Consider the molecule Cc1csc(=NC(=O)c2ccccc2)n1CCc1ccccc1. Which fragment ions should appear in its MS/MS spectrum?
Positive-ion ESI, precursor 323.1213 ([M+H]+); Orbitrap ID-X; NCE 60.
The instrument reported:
53.0383 21
77.0382 133
79.0539 83
95.0488 226
103.0539 59
105.0331 999
105.0695 696
